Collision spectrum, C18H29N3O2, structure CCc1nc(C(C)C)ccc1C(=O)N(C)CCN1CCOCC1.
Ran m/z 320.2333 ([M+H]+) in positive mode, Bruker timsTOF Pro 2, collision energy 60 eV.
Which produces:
intense	133.089 [C9H11N+], 132.081 [C9H10N+], 148.112 [C10H14N+], 176.107 [C11H14NO+]
moderate	160.076 [C10H10NO+], 147.104 [C10H13N+], 217.134 [C13H17N2O+], 161.083 [C10H11NO+], 146.097 [C10H12N+], 189.103 [C11H13N2O+], 233.165 [C14H21N2O+], 93.070
CCS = 182.7
